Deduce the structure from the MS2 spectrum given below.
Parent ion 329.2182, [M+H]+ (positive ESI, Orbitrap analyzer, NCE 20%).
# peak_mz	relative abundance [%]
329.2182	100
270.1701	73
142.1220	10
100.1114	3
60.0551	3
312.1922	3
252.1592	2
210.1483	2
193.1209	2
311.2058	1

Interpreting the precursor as [M+H]+ gives M = 329.2182 - 1.0073, i.e. 328.2109 Da.
A 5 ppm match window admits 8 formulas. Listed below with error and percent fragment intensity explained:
C13H30F2N4OS +0.3 ppm, 95%
C15H28N4O4 -0.4 ppm, 99%
C10H29ClN8O2 +2.2 ppm, 90%
C9H29N8O3P +2.7 ppm, 97%
C12H29FN4O5 -3.9 ppm, 85%
Assigned: C15H28N4O4; ppm error -0.4; rings + double bonds 4.
Consistent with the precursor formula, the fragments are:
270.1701 C14H24NO4+, loss of CH5N3
142.1220 C8H16NO+, loss of C7H13N3O3
100.1114 C6H14N+, loss of C9H15N3O4
60.0551 CH6N3+, loss of C14H23NO4
Candidate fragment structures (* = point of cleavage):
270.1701 *C1CC(C(=O)O)C(O)C1C(NC(C)=O)C(CC)CC
142.1220 *C(NC(C)=O)C(CC)CC
100.1114 *NC(*)C(CC)CC
60.0551 *N=C(N)N
Compound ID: Peramivir; molecular formula C15H28N4O4; SMILES CCC(CC)C(NC(C)=O)C1C(N=C(N)N)CC(C(=O)O)C1O
